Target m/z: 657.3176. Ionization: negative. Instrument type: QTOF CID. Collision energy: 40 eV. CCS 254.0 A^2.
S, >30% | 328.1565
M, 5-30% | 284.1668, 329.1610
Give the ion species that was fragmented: [2M-H]-. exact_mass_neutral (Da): 329.1627. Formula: C19H23NO4. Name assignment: (3aS,7aS)-2-(1-benzylcyclopropanecarbonyl)-octahydropyrano[3,4-c]pyrrole-7a-carboxylic acid. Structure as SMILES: O=C(N1CC2COCCC2(C(=O)O)C1)C1(Cc2ccccc2)CC1.
